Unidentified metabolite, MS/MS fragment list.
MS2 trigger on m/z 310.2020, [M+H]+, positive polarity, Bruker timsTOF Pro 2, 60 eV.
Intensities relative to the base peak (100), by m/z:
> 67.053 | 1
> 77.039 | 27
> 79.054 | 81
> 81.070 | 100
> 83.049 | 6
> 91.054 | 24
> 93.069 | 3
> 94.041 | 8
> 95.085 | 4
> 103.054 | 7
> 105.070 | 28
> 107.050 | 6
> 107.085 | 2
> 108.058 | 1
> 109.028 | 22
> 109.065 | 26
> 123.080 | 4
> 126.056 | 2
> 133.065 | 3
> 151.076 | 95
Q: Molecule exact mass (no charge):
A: 309.1940
Q: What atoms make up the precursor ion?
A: C17H28NO4+
Q: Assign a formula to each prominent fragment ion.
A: 151.076 C9H11O2+; 81.070 C6H9+; 79.054 C6H7+
Q: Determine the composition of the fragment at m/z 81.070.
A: C6H9+
Q: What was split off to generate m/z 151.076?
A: C8H17NO2
Q: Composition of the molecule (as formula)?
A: C17H27NO4
Q: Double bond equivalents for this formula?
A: 5
Q: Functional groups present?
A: amide, alcohol, furan
Q: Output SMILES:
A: Cc1oc(C(C)C)cc1C(=O)NC(CCO)C1CCOCC1
